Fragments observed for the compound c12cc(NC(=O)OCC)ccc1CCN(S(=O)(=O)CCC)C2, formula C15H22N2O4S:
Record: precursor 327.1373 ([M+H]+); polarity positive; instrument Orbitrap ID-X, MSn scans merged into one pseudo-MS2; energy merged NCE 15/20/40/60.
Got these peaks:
43.0542:14 120.0804:32 146.0598:31 164.0704:11 173.0709:45 175.0866:72 193.0971:14 221.1285:16 281.0957:100 299.1064:21 327.1344:16
